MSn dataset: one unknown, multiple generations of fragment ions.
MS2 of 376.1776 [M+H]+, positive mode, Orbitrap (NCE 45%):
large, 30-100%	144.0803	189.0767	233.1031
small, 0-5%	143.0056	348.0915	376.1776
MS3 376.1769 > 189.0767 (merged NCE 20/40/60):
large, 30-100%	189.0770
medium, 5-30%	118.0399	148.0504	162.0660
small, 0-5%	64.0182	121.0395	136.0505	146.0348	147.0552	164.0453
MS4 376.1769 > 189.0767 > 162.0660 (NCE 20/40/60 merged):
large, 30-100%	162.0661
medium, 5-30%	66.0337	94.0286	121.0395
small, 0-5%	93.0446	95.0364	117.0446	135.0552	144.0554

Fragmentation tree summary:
C21H22N5O2+ -(C12H13NO)-> C9H9N4O+ -(CHN)-> C8H8N3O+
Question: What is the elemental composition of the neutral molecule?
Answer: C21H21N5O2
Question: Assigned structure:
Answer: O=c1c2cnc(N3CCOCC3)nc2ccn1CCc1c[nH]c2ccccc12
